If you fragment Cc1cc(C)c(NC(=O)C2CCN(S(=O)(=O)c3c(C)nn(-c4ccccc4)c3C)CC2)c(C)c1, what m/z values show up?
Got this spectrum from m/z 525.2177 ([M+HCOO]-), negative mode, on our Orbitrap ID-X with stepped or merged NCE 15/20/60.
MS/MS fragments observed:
250.0661/1000 479.2122/308(C26H31N4O3S-) 171.0930/156(C11H11N2-) 235.0551/71 44.9978/47 78.9732/45(HNO2S-) 134.0976/44(C9H12N-)
